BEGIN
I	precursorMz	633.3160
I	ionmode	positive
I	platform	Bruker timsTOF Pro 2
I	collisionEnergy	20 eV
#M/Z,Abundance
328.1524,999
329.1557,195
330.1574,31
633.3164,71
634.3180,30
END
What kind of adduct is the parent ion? [2M+Na]+
Based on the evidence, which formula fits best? C17H23NO4
